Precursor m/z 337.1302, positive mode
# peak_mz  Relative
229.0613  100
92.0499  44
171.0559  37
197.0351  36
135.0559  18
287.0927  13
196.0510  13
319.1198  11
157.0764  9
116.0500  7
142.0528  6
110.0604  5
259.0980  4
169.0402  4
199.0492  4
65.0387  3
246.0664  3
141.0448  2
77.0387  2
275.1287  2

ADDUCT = [M+H]+
NEUTRAL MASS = 336.1222
FORMULA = C18H16N4O3
FRAGMENTS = 319.1198 C18H15N4O2+, 287.0927 C17H11N4O+, 229.0613 C12H9N2O3+, 197.0351 C11H5N2O2+, 196.0510 C11H6N3O+, 171.0559 C10H7N2O+, 135.0559 C7H7N2O+, 92.0499 C6H6N+
NEUTRAL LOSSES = H2O (water) to 319.1198
SMILES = COC(=O)c1cc(C(=O)Nc2cccc(C)n2)n(-c2ccccc2)n1
INSTRUMENT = Bruker timsTOF Pro 2
COLLISION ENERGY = 40 eV
CCS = 183.3
